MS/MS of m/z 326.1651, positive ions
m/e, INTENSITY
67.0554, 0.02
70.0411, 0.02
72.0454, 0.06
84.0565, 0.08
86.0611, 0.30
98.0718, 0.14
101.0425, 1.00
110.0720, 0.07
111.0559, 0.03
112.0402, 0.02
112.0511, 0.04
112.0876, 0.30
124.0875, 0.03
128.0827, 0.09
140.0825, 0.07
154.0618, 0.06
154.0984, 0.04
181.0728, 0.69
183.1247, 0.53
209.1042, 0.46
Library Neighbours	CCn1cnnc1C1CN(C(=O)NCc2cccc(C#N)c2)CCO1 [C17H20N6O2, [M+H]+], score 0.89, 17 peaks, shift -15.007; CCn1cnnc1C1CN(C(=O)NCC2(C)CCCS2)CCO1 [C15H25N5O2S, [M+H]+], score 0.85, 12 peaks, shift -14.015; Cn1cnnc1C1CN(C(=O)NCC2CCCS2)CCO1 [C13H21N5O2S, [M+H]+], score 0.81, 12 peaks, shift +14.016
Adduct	[M+H]+
Formula	C14H23N5O2S
Smiles	CCn1cnnc1C1CN(C(=O)NCC2CCCS2)CCO1
Instrument	Bruker timsTOF Pro 2
Collision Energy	40 eV
Ccs	172.7
